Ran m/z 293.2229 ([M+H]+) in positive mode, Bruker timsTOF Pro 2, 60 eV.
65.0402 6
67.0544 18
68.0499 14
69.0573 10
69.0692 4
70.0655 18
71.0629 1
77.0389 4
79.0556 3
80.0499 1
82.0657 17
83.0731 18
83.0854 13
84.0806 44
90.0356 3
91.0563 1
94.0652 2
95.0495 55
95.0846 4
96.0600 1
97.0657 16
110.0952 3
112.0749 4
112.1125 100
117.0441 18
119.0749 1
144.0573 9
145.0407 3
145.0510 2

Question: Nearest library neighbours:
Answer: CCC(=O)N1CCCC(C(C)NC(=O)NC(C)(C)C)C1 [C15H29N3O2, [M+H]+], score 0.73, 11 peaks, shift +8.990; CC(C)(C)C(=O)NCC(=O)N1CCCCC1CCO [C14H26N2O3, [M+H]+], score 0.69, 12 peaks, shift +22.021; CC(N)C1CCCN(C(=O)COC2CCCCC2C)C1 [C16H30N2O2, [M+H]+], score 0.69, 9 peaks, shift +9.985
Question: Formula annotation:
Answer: C17H28N2O2
Question: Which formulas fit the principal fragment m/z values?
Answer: 112.1125 C7H14N+; 95.0495 C6H7O+; 84.0806 C5H10N+; 70.0655 C4H8N+; 67.0544 C5H7+
Question: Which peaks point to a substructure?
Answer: 84.0806 = tetrahydropyridinium (piperidine type)
Question: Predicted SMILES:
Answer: CCC1CN(C(=O)C(C)C)CCC1NCc1occc1C
